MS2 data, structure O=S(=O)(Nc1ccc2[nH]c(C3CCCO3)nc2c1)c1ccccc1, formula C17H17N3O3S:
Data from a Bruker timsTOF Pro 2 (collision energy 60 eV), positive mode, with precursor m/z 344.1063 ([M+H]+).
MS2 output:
146.0716 : 100 [C8H8N3+], 172.0874 : 73 [C10H10N3+], 185.0950 : 51, 170.0721 : 50 [C10H8N3+], 184.0873 : 47 [C11H10N3+], 158.0720 : 39 [C9H8N3+], 133.0640 : 25, 157.0764 : 22 [C10H9N2+], 119.0607 : 20 [C7H7N2+], 158.0846 : 20 [C10H10N2+], 203.1058 : 17, 105.0450 : 13, 106.0532 : 12
Collision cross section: 186.3
